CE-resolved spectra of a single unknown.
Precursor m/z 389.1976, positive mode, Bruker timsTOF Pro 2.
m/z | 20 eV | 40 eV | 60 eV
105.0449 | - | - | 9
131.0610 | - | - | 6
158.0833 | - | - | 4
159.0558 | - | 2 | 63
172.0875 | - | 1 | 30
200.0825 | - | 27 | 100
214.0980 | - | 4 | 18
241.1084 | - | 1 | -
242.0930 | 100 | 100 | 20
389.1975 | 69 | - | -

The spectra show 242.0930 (C13H12N3O2+) as the strongest signal at low energy, with 200.0825 (C11H10N3O+) taking its place at high energy.
- Adduct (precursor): [M+H]+
- Candidate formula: C23H24N4O2
- Candidate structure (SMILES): Cc1nc(-c2ccncc2)[nH]c(=O)c1CCC(=O)NC1Cc2ccccc2C1C
